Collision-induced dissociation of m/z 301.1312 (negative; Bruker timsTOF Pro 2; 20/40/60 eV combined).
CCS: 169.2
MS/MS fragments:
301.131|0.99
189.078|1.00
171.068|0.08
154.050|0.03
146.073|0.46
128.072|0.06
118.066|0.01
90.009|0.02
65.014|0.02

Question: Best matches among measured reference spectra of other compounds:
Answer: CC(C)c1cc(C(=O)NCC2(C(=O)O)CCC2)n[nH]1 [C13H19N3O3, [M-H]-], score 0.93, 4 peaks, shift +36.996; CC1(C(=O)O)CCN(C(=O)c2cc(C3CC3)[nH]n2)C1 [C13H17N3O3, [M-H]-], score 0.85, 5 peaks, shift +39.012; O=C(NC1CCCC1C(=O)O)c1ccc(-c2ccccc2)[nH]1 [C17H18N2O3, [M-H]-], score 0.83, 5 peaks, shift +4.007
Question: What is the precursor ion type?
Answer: [M-H]-
Question: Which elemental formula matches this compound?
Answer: C15H18N4O3
Question: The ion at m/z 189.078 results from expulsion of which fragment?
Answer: C6H8O2
Question: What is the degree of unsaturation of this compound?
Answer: 9
Question: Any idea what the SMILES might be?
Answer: Cc1cc(C)n2ncc(C(=O)NC3CCCC3C(=O)O)c2n1
Question: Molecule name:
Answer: (1S,2R)-2-{5,7-dimethylpyrazolo[1,5-a]pyrimidine-3-amido}cyclopentane-1-carboxylic acid
